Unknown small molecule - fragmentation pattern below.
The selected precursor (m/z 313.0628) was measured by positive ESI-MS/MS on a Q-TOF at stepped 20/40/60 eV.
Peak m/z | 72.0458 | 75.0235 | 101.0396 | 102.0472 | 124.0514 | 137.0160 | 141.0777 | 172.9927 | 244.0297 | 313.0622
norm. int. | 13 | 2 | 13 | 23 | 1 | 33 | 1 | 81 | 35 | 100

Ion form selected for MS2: [M+H]+. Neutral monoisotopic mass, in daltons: 312.0545. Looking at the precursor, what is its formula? C13H15Cl2N4O+. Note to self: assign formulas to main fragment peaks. 244.0297 C11H12Cl2NO+; 172.9927 C8H7Cl2+; 137.0160 C8H6Cl+; 102.0472 C8H6+; 101.0396 C8H5+; 72.0458 C3H6NO+. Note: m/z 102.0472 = C8H6+. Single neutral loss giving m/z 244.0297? C2H3N3. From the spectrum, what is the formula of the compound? C13H14Cl2N4O. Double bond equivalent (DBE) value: 8. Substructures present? amide; benzene ring; aryl chloride. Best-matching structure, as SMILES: CC(NC(=O)CCn1cncn1)c1ccc(Cl)c(Cl)c1.
